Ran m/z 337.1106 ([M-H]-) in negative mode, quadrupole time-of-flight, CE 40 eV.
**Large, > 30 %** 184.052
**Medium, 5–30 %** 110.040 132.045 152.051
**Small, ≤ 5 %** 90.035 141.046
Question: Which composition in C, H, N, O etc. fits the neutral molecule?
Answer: C18H15FN4O2
Question: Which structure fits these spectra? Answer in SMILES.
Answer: CC(=O)Nc1ccc(F)c(C(=O)Nc2cccc(-c3ncc[nH]3)c2)c1
